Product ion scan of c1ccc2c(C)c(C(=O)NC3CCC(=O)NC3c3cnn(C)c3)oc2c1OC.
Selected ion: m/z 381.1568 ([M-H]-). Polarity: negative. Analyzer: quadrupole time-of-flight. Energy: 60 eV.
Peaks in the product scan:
117.0349:100 <C8H5O->; 119.0506:3 <C8H7O->; 133.0626:4; 133.0660:32 <C9H9O->; 145.0307:14 <C9H5O2->
